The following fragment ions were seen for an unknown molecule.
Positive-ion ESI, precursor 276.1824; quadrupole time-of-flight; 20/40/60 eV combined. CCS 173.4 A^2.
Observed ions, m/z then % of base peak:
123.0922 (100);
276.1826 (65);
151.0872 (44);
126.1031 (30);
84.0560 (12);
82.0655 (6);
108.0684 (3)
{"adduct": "[M+H]+", "formula": "C14H21N5O", "name": "N-[3-(propan-2-yl)-1H-pyrazol-5-yl]-2-(1,3,5-trimethyl-1H-pyrazol-4-yl)acetamide", "smiles": "Cc1nn(C)c(C)c1CC(=O)Nc1cc(C(C)C)n[nH]1"}
